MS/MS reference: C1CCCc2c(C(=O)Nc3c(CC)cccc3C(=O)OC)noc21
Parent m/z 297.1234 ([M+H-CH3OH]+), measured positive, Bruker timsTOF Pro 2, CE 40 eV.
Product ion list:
77.039 / 112 <C6H5+>;
91.055 / 143 <C7H7+>;
94.066 / 186 <C6H8N+>;
103.054 / 174 <C8H7+>;
118.066 / 161 <C8H8N+>;
119.073 / 129 <C8H9N+>;
120.081 / 114 <C8H10N+>;
122.061 / 156 <C7H8NO+>;
128.050 / 408 <C9H6N+>;
130.066 / 466 <C9H8N+>;
148.076 / 207 <C9H10NO+>;
156.045 / 254 <C10H6NO+>;
158.061 / 388 <C10H8NO+>;
174.056 / 999 <C10H8NO2+>;
176.071 / 127 <C10H10NO2+>;
181.077 / 160 <C12H9N2+>;
194.085 / 106 <C13H10N2+>;
225.066 / 85 <C13H9N2O2+>;
225.104 / 110 <C14H13N2O+>
CCS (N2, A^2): 166.9
